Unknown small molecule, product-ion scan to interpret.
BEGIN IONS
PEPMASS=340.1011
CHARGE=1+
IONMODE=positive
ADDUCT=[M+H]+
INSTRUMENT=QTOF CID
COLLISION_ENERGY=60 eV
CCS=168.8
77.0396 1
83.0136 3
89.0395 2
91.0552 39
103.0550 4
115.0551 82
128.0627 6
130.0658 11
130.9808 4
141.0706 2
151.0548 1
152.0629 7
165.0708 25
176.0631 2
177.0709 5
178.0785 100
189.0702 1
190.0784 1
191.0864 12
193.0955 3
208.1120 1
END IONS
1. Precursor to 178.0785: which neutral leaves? C5H8NO3S
2. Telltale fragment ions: 91.0552 = benzyl/tropylium
3. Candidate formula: C19H17NO3S
4. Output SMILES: c1(C2CN(S(=O)(=O)c3ccco3)Cc3ccccc32)ccccc1
